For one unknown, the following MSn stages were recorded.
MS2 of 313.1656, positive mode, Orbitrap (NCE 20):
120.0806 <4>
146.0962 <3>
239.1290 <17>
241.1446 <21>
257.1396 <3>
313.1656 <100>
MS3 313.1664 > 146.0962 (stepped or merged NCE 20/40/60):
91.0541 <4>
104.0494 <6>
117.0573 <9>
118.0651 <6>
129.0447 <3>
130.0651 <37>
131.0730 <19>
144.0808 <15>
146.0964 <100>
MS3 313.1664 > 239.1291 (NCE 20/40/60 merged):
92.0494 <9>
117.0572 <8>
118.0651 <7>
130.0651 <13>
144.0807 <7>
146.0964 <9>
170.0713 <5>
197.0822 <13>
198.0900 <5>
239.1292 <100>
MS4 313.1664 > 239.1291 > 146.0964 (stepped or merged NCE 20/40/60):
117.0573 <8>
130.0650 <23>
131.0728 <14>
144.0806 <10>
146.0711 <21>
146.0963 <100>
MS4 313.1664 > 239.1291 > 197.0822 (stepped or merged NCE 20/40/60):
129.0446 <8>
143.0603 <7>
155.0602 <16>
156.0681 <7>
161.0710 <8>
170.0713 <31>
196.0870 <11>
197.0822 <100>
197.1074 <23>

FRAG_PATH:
C17H21N4O2+ -(C7H9N3O2)-> C10H12N+
C17H21N4O2+ -(C3H6O2)-> C14H15N4+ -(C4H3N3)-> C10H12N+
C17H21N4O2+ -(C3H6O2)-> C14H15N4+ -(C3H6)-> C11H9N4+
Which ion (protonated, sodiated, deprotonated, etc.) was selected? [M+H]+
Formula: C17H20N4O2
What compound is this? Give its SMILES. C1CC(c2ccncc2)CN(c2ccnc(C(=O)OCC)n2)C1
